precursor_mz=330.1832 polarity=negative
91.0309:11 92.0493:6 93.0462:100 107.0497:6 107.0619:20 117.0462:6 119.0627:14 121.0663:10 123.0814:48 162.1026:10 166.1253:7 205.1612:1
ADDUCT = [M-H]-
FORMULA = C18H25N3O3
FRAGMENTS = 166.1253 C10H16NO-, 123.0814 C8H11O-, 121.0663 C8H9O-, 119.0627 C7H7N2-, 107.0619 C6H7N2-, 107.0497 C7H7O-, 93.0462 C5H5N2-, 91.0309 C5H3N2-
RDBE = 8
SMILES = O=C(O)CC1(CC(=O)N2CCN(c3ccccn3)CC2)CCCC1
NAME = 2-(1-{2-oxo-2-[4-(pyridin-2-yl)piperazin-1-yl]ethyl}cyclopentyl)acetic acid
INSTRUMENT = Bruker timsTOF Pro 2
COLLISION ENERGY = 60 eV
CCS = 185.2
